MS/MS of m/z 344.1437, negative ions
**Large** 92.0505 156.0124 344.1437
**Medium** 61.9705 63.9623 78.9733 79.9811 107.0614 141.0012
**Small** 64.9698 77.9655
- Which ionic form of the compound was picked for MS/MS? [M-H]-
- Neutral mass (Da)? 345.1511
- Candidate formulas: C18H23N3O2S (-0.4 ppm), C11H23N9S2 (-2.3 ppm), C12H29Cl2N5S (-3.2 ppm), C13H23F4N3OS (+3.4 ppm); 27 CHNOPSFCl formulas within 5 ppm
- What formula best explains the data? C18H23N3O2S
- Fragment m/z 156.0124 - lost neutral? C12H16N2
- Translate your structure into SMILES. Cc1cc(N2CCC(CNS(=O)(=O)c3ccccc3)CC2)ccn1
- Instrument: Orbitrap ID-X, MSn scans merged into one pseudo-MS2
- Collision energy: merged NCE 20/40/45/60
